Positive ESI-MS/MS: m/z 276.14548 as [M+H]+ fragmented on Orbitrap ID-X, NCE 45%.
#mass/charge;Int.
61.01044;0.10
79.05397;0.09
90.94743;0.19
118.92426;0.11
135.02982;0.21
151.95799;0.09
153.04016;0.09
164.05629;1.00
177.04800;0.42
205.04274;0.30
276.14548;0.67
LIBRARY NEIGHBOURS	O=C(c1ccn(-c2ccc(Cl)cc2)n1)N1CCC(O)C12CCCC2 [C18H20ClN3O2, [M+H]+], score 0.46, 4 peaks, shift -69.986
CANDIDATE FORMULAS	C13H17N5O2 (-0.1 ppm), C8H18ClN9 (+3.0 ppm), C8H17F4N5O (+4.7 ppm), C12H21NO6 (+4.8 ppm); 8 CHNOPSFCl formulas within 5 ppm
FORMULA	C13H17N5O2
